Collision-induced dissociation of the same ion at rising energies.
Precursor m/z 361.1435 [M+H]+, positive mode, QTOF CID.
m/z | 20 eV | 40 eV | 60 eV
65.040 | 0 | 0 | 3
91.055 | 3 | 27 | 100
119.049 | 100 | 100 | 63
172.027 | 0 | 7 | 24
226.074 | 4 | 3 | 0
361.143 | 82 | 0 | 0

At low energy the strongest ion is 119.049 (C8H7O+), but at high energy 91.055 (C7H7+) outgrows it.
fragments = 172.027 C6H7ClN3O+; 119.049 C8H7O+; 91.055 C7H7+
formula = C18H21ClN4O2
smiles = Cc1ccc(C(=O)NC2CCN(c3cnn(C)c(=O)c3Cl)CC2)cc1
